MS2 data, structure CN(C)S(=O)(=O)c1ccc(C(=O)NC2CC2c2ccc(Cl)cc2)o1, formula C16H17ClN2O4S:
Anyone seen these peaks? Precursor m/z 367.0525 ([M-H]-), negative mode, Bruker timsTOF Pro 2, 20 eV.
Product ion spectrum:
ions <- data.frame(mass = c(96.9745, 110.0590, 192.0220, 321.0531),
  RelativeIntensity = c(7, 7, 100, 4),
  ion = c(NA, NA, "C10H7ClNO-", NA))
Ion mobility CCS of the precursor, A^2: 199.5
